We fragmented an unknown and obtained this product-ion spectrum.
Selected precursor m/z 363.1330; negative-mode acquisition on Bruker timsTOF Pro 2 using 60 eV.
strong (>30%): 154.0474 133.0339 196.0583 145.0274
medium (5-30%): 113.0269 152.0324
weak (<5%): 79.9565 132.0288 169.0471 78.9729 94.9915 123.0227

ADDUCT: [M-H]-
FRAGMENTS: 196.0583 C10H8F2NO-; 154.0474 C8H6F2N-; 145.0274 C7H4F3-; 133.0339 C8H4FN-; 113.0269 C8H3N-
FORMULA: C19H19F3N2O2
SMILES: CC(=O)NC(CC(=O)NCc1ccc(C(F)(F)F)cc1)c1ccccc1
